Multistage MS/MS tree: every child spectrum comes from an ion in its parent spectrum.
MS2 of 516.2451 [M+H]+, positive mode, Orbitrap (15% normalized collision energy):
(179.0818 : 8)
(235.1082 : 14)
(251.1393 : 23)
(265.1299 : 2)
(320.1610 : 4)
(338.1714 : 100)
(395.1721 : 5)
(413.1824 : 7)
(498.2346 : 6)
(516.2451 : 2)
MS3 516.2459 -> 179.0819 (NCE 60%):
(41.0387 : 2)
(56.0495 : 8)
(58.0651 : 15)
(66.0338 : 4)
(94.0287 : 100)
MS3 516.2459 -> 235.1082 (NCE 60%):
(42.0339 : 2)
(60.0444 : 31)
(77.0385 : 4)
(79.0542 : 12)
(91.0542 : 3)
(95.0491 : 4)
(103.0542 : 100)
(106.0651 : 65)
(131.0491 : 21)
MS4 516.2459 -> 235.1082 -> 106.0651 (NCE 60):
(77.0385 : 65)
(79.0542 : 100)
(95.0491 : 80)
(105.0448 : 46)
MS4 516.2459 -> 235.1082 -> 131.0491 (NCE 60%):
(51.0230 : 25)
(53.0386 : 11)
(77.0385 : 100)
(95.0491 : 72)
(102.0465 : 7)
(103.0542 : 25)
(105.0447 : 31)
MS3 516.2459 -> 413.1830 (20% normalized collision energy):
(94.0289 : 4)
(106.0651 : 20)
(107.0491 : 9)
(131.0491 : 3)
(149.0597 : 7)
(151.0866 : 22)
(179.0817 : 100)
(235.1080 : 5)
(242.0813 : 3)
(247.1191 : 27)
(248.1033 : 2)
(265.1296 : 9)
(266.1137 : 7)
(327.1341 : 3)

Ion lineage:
C25H34N5O7+ -(C16H23N3O5)-> C9H11N2O2+
C25H34N5O7+ -(C13H19N3O4)-> C12H15N2O3+ -(C5H7NO3)-> C7H8N+
C25H34N5O7+ -(C13H19N3O4)-> C12H15N2O3+ -(C3H8N2O2)-> C9H7O+
C25H34N5O7+ -(C4H9NO2)-> C21H25N4O5+
Provide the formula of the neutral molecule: C25H33N5O7. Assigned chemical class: Organic acids and derivatives > Peptidomimetics > Hybrid peptides. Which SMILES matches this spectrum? CCC(NC(=O)CC(NC(=O)C(CO)NC(=O)C(CC)NC(=O)c1ccc[nH]1)c1ccccc1)C(=O)O. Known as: Asterinin D.
